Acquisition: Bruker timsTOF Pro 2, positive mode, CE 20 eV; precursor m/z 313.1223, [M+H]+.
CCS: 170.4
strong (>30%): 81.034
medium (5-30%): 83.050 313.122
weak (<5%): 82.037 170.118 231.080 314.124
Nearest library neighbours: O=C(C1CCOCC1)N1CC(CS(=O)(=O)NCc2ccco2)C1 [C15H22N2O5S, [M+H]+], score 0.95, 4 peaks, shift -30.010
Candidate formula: C14H20N2O4S
Structure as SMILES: CC1CC1C(=O)N1CC(CS(=O)(=O)NCc2ccco2)C1
